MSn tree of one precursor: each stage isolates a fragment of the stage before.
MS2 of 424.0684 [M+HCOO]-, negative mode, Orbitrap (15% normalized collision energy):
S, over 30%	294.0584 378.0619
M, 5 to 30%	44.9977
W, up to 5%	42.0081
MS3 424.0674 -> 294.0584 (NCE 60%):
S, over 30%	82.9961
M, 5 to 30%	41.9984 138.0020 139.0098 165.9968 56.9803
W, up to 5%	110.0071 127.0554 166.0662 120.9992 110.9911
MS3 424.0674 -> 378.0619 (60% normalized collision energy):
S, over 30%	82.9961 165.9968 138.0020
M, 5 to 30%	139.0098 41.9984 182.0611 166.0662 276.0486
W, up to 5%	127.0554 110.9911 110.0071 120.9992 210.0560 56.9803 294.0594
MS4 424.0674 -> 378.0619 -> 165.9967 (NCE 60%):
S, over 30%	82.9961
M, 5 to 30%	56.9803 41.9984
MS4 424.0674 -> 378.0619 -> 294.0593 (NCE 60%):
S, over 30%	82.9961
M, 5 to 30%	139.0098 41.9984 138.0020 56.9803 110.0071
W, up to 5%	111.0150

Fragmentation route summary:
C22H18NO4S2- -(C5H6O2S)-> C17H12NO2S-
C22H18NO4S2- -(CH2O2)-> C21H16NO2S2- -(C14H12S)-> C7H4NO2S-
C22H18NO4S2- -(CH2O2)-> C21H16NO2S2- -(C4H4S)-> C17H12NO2S-
- Suggest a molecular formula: C21H17NO2S2
- Give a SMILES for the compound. O=C(NCC(O)(c1ccsc1)c1cccs1)c1cccc2ccccc12
